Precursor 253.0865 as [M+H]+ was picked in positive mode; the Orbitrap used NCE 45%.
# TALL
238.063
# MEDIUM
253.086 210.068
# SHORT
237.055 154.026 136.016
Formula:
C16H12O3
Formula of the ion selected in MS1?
C16H13O3+
What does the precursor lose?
CH3 (a methyl radical) to 238.063
Compound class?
O-methylated flavonoids
Does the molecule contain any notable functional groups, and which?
methoxy; benzene ring
Molecular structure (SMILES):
COc1cccc2oc(-c3ccccc3)cc(=O)c12
Proposed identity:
5-Methoxyflavone
